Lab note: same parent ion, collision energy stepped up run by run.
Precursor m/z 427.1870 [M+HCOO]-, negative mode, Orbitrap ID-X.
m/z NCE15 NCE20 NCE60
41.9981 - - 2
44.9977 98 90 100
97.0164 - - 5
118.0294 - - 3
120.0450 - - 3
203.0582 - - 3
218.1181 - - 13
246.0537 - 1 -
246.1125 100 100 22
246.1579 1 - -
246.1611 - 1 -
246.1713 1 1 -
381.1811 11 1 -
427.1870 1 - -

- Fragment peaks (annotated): 381.1811 C22H25N2O4-, 246.1125 C14H16NO3-, 218.1181 C13H16NO2-
- Candidate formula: C22H26N2O4
- Output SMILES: CCCOc1ccc(CNC(=O)C2CC(=O)N(c3ccc(OC)cc3)C2)cc1
